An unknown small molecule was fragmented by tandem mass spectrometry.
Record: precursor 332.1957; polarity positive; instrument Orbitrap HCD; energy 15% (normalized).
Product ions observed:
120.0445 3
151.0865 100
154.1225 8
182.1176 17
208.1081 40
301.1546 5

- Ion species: [M+H]+
- Write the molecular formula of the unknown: C18H25N3O3
- functional_groups: amide; benzene ring
- Output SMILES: CNC(=O)c1ccc(NC(=O)CNC(=O)CCC2CCCC2)cc1
